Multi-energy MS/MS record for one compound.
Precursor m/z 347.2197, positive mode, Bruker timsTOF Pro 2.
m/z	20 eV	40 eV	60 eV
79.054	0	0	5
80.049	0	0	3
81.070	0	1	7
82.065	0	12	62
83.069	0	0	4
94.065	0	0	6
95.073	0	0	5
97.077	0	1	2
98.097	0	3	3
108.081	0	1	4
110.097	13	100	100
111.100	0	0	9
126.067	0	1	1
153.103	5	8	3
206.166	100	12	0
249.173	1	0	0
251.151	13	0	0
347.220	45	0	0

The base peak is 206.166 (C12H20N3+) when the collision energy is low and 110.097 (C7H12N+) when it is high.
ADDUCT: [M+H]+
FRAGMENTS: 251.151 C12H19N4O2+, 206.166 C12H20N3+, 110.097 C7H12N+, 82.065 C5H8N+
FORMULA: C17H26N6O2
SMILES: C1CCN(Cc2nc(CC(=O)NC)no2)C(Cn2nc(C)cc2C)C1
